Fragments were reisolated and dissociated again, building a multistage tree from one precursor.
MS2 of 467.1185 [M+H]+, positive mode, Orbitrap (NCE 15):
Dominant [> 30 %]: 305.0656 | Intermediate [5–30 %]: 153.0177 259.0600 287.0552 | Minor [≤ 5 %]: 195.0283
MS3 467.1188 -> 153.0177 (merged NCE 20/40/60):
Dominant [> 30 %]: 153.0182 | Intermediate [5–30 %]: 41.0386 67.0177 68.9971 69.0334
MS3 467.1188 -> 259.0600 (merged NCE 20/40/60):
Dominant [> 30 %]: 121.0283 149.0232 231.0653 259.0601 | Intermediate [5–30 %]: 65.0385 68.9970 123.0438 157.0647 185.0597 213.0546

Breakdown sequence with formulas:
C21H23O12+ -(C14H18O8)-> C7H5O4+
C21H23O12+ -(C7H12O7)-> C14H11O5+
Identify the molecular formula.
C21H22O12
Assign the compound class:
Phenylpropanoids and polyketides > Flavonoids
Identify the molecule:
Taxifolin 7-glucoside
SMILES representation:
O=C1c2c(O)cc(OC3OC(CO)C(O)C(O)C3O)cc2OC(c2ccc(O)c(O)c2)C1O
